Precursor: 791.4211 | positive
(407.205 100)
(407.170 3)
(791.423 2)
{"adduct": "[2M+Na]+", "formula": "C21H28N4O3", "fragments": "407.205 C21H28N4NaO3+", "instrument": "Bruker timsTOF Pro 2", "collision_energy": "20 eV", "ccs": "281.0"}
